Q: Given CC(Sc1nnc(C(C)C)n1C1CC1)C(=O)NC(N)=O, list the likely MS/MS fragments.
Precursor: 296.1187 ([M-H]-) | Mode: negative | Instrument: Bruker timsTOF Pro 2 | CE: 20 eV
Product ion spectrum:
  296.118,25
  253.113,35
  182.076,100
  141.037,31
  113.036,5
CCS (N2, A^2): 166.6
